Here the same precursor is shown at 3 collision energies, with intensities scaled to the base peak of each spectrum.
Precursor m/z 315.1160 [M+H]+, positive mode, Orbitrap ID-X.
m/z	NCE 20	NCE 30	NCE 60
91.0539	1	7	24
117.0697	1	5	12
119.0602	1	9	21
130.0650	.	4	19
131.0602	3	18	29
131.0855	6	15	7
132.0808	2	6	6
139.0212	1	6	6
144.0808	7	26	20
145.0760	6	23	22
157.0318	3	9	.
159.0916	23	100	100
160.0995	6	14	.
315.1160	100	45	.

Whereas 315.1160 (C17H19N2O2S+) is the most intense fragment under gentle conditions, 159.0916 (C10H11N2+) prevails under harsh ones.
1. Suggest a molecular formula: C17H18N2O2S
2. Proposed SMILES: Cc1ccc(S(=O)(=O)NN=C(c2ccccc2)C2CC2)cc1
